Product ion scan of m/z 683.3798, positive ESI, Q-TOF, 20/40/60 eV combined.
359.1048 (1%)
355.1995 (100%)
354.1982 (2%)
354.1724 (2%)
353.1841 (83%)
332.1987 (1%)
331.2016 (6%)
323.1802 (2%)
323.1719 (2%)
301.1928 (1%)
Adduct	[2M+Na]+
Formula	C19H26N2O3
